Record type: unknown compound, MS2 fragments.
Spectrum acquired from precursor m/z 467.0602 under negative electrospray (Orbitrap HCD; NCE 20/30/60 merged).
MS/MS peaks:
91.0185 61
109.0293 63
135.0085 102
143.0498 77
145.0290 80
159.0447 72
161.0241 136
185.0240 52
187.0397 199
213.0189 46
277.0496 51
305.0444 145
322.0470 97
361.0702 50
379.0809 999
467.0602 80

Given [M-H]-, one obtains M = 467.0602 + 1.0073 = 468.0675 Da.
237 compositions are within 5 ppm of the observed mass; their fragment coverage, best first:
C20H16N6O4S2 +0.1 ppm, 100%
C22H19F3O4S2 -0.4 ppm, 100%
C23H16O11 -3.8 ppm, 100%
Tied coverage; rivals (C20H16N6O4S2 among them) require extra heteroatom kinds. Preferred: C23H16O11, -3.8 ppm, RDBE 16.
Consistent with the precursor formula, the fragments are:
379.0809 C21H15O7-, loss of C2O4
187.0397 C11H7O3-, loss of C12H8O8
161.0241 C9H5O3-, loss of C14H10O8
159.0447 C10H7O2-, loss of C13H8O9
145.0290 C9H5O2-, loss of C14H10O9
Explained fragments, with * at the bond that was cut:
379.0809 *c1cc(=O)c2c(OCC(O)COc3cccc4oc(*)cc(=O)c34)cccc2o1
The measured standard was cromolyn (C23H16O11), SMILES O=C(O)c1cc(=O)c2c(OCC(O)COc3cccc4oc(C(=O)O)cc(=O)c34)cccc2o1.
Identify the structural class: Organoheterocyclic compounds > Benzopyrans > 1-benzopyrans
